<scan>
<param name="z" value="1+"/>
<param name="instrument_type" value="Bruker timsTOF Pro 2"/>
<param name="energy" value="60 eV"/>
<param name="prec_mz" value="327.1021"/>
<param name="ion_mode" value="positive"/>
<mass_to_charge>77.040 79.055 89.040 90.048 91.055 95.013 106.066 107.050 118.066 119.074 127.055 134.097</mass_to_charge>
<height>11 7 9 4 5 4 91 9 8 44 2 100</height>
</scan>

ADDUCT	[M+H]+
FORMULA	C14H18N2O5S
GROUPS	carboxylic acid; amide; sulfonamide; benzene ring
SMILES	CCNS(=O)(=O)c1ccc(CNC(=O)C2(C(=O)O)CC2)cc1
